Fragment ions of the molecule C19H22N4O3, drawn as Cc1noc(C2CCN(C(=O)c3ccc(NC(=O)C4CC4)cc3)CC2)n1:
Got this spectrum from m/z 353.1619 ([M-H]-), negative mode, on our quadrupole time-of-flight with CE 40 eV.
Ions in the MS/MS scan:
>30%: [297.1017 [C15H13N4O3-]]
5-30%: [353.1630 [C19H21N4O3-], 296.1406, 270.1121, 269.1295 [C16H17N2O2-]]
<5%: [337.1305 [C18H17N4O3-], 312.1356 [C17H18N3O3-], 255.0783, 229.0986 [C13H13N2O2-], 215.0829 [C12H11N2O2-], 201.1030 [C12H13N2O-], 166.0984 [C8H12N3O-], 159.0694, 150.0667 [C7H8N3O-]]
